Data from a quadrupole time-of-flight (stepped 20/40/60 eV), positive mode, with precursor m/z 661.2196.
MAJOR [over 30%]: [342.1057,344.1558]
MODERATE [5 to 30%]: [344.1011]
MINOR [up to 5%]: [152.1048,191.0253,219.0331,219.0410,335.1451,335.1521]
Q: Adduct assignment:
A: [2M+Na]+
Q: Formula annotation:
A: C16H18FN3OS
Q: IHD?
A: 9
Q: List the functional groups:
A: urea; benzene ring; thiazole; aryl fluoride
Q: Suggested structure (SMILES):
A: Cc1cnc(C(C)NC(=O)N2CCc3cc(F)ccc3C2)s1
